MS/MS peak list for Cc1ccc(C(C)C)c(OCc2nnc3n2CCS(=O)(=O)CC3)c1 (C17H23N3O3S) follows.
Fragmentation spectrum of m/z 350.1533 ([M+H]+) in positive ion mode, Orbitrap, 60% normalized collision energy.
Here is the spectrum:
# dominant (30-100%)
136.0866 [C7H10N3+]
# intermediate (5-30%)
124.0502 [C5H6N3O+] 122.0709 [C6H8N3+]
# minor (0-5%)
126.0658 [C5H8N3O+] 77.0052 [C2H5OS+] 95.0600 54.0336 96.0552 [C4H6N3+] 137.0943 [C7H11N3+] 110.0709 [C5H8N3+] 97.0631 [C4H7N3+] 121.0644 [C8H9O+] 135.0798 [C9H11O+] 226.1337 [C14H16N3+] 134.0712 [C7H8N3+]
